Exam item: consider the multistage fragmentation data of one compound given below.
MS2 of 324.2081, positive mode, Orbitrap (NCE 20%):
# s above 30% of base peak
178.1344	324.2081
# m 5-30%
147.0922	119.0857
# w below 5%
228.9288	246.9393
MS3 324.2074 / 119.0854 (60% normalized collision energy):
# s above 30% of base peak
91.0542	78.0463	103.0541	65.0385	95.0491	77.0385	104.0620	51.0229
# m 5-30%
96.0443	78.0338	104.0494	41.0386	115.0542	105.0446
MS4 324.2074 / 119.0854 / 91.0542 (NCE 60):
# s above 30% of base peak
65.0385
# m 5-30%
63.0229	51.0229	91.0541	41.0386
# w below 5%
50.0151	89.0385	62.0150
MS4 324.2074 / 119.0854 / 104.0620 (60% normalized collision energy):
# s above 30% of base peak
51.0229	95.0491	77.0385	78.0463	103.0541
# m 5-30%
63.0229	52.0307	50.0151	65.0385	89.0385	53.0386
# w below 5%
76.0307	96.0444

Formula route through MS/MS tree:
C20H26N3O+, minus C11H15N3O gives C9H11+, minus C2H4 gives C7H7+
C20H26N3O+, minus C11H15N3O gives C9H11+, minus CH3 gives C8H8+
Question: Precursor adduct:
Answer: [M+H]+
Question: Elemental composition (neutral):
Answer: C20H25N3O
Question: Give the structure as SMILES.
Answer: CCc1ccc(CC(=O)N2CCC(c3nccc(C)n3)CC2)cc1
Question: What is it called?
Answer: 2-(4-ethylphenyl)-1-[4-(4-methylpyrimidin-2-yl)piperidin-1-yl]ethan-1-one
